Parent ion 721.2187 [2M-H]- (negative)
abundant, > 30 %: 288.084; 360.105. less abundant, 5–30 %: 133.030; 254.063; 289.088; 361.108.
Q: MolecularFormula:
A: C19H17F2NO4
Q: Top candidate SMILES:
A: O=C(O)CCN(Cc1ccc(F)c(F)c1)C(=O)C1Cc2ccccc2O1
Q: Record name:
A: 3-{N-[(3,4-difluorophenyl)methyl]-1-(2,3-dihydro-1-benzofuran-2-yl)formamido}propanoic acid
Q: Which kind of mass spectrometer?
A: Bruker timsTOF Pro 2
Q: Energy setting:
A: 40 eV
Q: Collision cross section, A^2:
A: 265.3
